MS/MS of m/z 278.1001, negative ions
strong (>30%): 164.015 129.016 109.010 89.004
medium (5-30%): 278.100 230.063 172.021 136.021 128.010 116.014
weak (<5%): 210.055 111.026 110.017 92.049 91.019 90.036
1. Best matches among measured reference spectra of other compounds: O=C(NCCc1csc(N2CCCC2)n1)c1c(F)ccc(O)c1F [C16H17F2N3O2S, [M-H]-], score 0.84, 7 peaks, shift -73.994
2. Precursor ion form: [M-H]-
3. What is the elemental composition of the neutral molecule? C15H15F2NO2
4. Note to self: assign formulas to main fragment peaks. 230.063 C13H9FNO2-; 172.021 C10H3FNO-; 164.015 C8H3FNO2-; 136.021 C7H3FNO-; 129.016 C6H3F2O-; 128.010 C6H2F2O-; 109.010 C6H2FO-; 89.004 C6HO-
5. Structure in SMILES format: O=C(NC1C2C3CCC(C3)C12)c1c(F)ccc(O)c1F
6. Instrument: Bruker timsTOF Pro 2
7. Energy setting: 40 eV
8. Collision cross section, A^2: 170.2
